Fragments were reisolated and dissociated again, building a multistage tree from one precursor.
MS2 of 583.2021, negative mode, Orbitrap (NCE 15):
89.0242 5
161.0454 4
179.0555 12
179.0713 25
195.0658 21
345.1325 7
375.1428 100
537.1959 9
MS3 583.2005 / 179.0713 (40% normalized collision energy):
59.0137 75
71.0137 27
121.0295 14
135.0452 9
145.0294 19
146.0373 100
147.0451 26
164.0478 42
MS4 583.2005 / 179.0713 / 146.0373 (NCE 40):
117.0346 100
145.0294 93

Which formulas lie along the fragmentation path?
C27H35O14-, minus C17H24O11 gives C10H11O3-, minus CH5O gives C9H6O2-
{"adduct": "[M+HCOO]-", "formula": "C26H34O12", "np_class": "Shikimates and Phenylpropanoids > Lignans > Furanoid lignans", "name": "Olivil 4'-O-beta-D-glucopyranoside", "smiles": "COc1cc(CC2(O)COC(c3ccc(OC4OC(CO)C(O)C(O)C4O)c(OC)c3)C2CO)ccc1O", "reported_from": "Eucommia ulmoides, Cerbera manghas"}
